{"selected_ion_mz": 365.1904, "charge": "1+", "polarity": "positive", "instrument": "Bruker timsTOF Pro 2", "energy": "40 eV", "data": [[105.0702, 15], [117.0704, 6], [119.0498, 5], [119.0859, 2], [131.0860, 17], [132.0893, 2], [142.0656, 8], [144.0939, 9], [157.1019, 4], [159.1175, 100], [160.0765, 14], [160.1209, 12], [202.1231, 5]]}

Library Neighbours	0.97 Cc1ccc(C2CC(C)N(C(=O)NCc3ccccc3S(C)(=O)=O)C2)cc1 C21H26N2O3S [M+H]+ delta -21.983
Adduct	[M+H]+
Candidate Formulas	C19H28N2O3S (+2.9 ppm), C14H26F2N6OS (-7.0 ppm), C12H25FN8O2S (+7.1 ppm); 55 CHNOPSFCl formulas within 10 ppm
Formula	C19H28N2O3S
Fragments	159.1175 C12H15+; 131.0860 C10H11+; 105.0702 C8H9+
Smiles	Cc1ccc(C2CC(C)N(C(=O)NCC3CCCCS3(=O)=O)C2)cc1
